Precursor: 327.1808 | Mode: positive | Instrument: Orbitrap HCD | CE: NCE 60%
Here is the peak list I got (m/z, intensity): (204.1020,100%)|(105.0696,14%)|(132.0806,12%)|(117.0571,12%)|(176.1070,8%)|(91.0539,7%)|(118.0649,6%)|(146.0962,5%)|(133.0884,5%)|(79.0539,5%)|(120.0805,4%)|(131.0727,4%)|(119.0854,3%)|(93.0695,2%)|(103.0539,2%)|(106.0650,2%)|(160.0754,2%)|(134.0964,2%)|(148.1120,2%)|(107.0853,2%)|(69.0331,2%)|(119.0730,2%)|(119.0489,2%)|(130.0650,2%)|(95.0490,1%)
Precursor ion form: [M+H-H2O]+. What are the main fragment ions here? 204.1020 C12H14NO2+; 176.1070 C11H14NO+; 132.0806 C9H10N+; 117.0571 C8H7N+; 91.0539 C7H7+. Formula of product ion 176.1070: C11H14NO+. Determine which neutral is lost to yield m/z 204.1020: C6H9N3. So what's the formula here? C18H24N4O3. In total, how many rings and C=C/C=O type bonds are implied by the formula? 9. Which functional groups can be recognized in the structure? amide, alcohol, aniline nitrogen, benzene ring, morpholine, pyrazole. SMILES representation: Cc1cc(C(=O)NCC(O)c2ccnn2C)ccc1N1CCOCC1.
